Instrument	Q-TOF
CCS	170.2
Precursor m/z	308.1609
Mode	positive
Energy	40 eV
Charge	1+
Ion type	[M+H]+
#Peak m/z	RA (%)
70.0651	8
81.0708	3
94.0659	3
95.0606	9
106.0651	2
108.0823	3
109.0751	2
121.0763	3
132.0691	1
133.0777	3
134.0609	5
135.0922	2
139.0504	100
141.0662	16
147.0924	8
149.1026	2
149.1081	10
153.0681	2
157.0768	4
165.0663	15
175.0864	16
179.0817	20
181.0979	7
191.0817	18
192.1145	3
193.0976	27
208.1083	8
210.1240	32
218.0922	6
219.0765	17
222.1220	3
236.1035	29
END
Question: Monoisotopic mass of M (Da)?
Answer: 307.1532
Question: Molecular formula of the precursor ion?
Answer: C15H22N3O4+
Question: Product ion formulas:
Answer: 236.1035 C11H14N3O3+, 219.0765 C11H11N2O3+, 210.1240 C10H16N3O2+, 193.0976 C10H13N2O2+, 191.0817 C10H11N2O2+, 179.0817 C9H11N2O2+, 175.0864 C10H11N2O+, 139.0504 C6H7N2O2+
Question: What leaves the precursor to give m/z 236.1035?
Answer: C4H8O
Question: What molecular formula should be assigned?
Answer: C15H21N3O4
Question: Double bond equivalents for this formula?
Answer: 7
Question: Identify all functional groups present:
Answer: carboxylic acid, carbamate, piperidine, pyrazole
Question: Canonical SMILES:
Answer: Cn1nc(C2CCCN(C(=O)OCC3CC3)C2)cc1C(=O)O
